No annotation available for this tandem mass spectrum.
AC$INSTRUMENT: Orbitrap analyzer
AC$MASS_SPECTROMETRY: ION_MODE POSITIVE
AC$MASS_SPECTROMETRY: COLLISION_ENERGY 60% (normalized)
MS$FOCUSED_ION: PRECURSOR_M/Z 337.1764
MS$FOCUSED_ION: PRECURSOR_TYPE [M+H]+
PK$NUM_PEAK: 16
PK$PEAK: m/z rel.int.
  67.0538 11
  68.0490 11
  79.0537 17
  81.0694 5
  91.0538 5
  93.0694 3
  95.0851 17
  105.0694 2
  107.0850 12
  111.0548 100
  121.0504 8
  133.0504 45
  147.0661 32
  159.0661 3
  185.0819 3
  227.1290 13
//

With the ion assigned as [M+H]+, the free molecule has mass 337.1764 - 1.0073 = 336.1691.
Candidates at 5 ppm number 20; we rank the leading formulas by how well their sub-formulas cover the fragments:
C18H20N6O -2.2 ppm, 100%
C10H24N8O3S -0.3 ppm, 68%
C17H24N2O5 +1.8 ppm, 68%
Under C18H20N6O, m/z 147.0661 reads as C7H7N4+; under C17H24N2O5 it has no valid formula.
The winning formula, C18H20N6O, shows a -2.2 ppm deviation and RDBE 12.
Observed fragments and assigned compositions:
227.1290 C13H15N4+, loss of C5H6N2O
147.0661 C7H7N4+, loss of C11H14N2O
133.0504 C6H5N4+, loss of C12H16N2O
121.0504 C5H5N4+, loss of C13H16N2O
111.0548 C5H7N2O+, loss of C13H14N4
107.0850 C8H11+, loss of C10H10N6O
95.0851 C7H11+, loss of C11H10N6O
79.0537 C6H7+, loss of C12H14N6O
67.0538 C5H7+, loss of C13H14N6O
Each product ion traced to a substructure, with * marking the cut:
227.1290 *CC12CCCC1CN(c1nccc(C#N)n1)C2
147.0661 *CN(C*)c1nccc(C#N)n1
121.0504 *N(*)c1nccc(C#N)n1
111.0548 *Oc1nccc(C)n1
The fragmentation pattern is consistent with Cc1ccnc(OCC23CCCC2CN(c2nccc(C#N)n2)C3)n1, formula C18H20N6O.
Be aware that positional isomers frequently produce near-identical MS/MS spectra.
